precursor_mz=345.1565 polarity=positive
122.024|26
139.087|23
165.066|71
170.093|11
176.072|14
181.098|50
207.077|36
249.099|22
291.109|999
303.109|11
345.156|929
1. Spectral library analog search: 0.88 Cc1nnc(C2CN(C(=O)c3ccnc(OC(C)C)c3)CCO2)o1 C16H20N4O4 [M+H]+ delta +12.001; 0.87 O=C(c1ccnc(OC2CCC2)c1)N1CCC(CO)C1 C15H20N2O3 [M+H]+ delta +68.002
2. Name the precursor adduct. [M+H]+
3. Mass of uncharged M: 344.1485
4. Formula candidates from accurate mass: C17H20N4O4 (+2.2 ppm), C10H17FN10O3 (+6.7 ppm), C19H24ClF3 (-7.7 ppm), C11H25ClN4O6 (+8.6 ppm); 60 CHNOPSFCl formulas within 10 ppm
5. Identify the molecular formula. C17H20N4O4
6. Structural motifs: amide; pyridine; morpholine
7. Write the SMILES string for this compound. Cc1nnc(C2CN(C(=O)c3ccnc(OC4CCC4)c3)CCO2)o1
8. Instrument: Bruker timsTOF Pro 2
9. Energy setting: 20 eV
10. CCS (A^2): 179.7
